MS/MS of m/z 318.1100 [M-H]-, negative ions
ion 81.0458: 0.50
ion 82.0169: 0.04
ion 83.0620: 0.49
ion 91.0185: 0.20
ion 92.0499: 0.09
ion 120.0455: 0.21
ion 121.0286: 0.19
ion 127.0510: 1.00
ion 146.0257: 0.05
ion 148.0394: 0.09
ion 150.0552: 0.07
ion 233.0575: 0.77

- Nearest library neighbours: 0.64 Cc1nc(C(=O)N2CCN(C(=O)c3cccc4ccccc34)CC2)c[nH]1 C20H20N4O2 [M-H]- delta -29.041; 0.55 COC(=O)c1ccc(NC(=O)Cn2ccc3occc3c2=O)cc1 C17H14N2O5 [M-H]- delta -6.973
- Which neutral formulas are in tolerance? C15H17N3O5 (+1.4 ppm), C12H18FN3O6 (-2.2 ppm), C9H19F2N3O7 (-5.7 ppm), C15H17F4NO2 (-7.1 ppm), C11H18F5N3S (+9.8 ppm); 50 CHNOPSFCl formulas within 10 ppm
- Which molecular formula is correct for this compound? C15H17N3O5
- Structural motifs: amide; benzene ring
- Canonical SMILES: CC(C)c1noc(=O)n1CC(=O)NCc1ccc2c(c1)OCO2
- Instrument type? Bruker timsTOF Pro 2
- Collision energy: 40 eV
- CCS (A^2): 173.7
